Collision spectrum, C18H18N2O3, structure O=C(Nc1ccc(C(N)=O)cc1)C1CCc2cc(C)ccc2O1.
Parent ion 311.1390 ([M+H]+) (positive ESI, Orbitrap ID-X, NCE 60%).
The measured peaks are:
Abundant (30-100%)	91.0539 / 119.0853 / 120.0442 / 147.0804
Less abundant (5-30%)	55.0176 / 92.0492 / 94.0649 / 95.0489 / 117.0697 / 121.0282 / 121.0646 / 148.0756
